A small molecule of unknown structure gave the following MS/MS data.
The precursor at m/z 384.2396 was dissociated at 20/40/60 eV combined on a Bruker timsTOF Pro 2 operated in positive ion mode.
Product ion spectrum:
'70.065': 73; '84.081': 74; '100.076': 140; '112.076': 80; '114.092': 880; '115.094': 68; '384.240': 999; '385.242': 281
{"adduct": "[M+H]+", "neutral_mass": "383.2321", "precursor_ion": "C21H30N5O2+", "fragments": "114.092 C6H12NO+; 112.076 C6H10NO+; 100.076 C5H10NO+; 84.081 C5H10N+; 70.065 C4H8N+", "diagnostic_ions": "100.076 = methylene-morpholinium; 70.065 = pyrrolinium (proline/pyrrolidine immonium)", "formula": "C21H29N5O2", "rdbe": "10", "groups": "amide, tertiary amine, benzene ring, morpholine, pyrrolidine, pyrazole", "smiles": "C1COCCN1CCn1cc(NC(=O)c2cccc(CN3CCCC3)c2)cn1"}
